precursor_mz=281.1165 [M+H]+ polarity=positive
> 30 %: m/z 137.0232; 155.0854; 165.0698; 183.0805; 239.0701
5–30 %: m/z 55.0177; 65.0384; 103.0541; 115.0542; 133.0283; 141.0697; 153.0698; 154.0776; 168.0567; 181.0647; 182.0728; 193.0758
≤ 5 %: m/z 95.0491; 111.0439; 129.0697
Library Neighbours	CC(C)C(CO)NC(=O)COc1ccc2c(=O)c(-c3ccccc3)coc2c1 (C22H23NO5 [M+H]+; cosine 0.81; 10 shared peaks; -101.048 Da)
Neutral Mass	280.1099
Formula	C18H16O3
Fragments	239.0701 C15H11O3+; 133.0283 C8H5O2+; 103.0541 C8H7+
Neutral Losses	C3H6 (propene) to 239.0701
Smiles	c1(=O)c(-c2ccccc2)coc2cc(OC(C)C)ccc12
Name	ipriflavone
Instrument	Orbitrap ID-X
Collision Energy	NCE 60%
